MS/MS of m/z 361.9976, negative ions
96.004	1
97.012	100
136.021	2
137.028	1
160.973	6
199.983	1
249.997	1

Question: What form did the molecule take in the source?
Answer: [M-H]-
Question: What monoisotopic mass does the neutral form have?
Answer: 363.0047
Question: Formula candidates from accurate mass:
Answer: C13H11F2NO5S2 (+0.6 ppm), C11H8ClF6N3S (+4.7 ppm), C15H10ClN3O4S (-8.8 ppm); 136 CHNOPSFCl formulas within 10 ppm
Question: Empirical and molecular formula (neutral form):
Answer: C13H11F2NO5S2
Question: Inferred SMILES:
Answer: Cc1ccc(S(=O)(=O)Nc2ccc(OC(F)F)c(C(=O)O)c2)s1
Question: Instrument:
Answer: Bruker timsTOF Pro 2
Question: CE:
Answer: 60 eV
Question: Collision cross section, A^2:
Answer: 173.6
